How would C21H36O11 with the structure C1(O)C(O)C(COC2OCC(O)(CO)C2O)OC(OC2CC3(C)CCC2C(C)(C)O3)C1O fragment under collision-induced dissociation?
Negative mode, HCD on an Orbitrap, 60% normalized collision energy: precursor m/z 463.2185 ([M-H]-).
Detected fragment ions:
#peak_mz	I
44.9978	23
59.0135	100
71.0135	63
73.0291	25
85.0292	27
89.0240	21
101.0241	43
113.0242	21
